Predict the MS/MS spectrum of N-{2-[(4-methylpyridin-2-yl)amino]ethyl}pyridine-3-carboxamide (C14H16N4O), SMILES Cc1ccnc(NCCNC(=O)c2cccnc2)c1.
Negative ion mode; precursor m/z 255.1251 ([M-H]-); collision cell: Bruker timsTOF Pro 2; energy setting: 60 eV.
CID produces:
S 30-100% at m/z 107.062 [C6H7N2-], 78.035 [C5H4N-].
M 5-30% at m/z 105.046 [C6H5N2-], 80.051 [C5H6N-].
CCS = 164.5
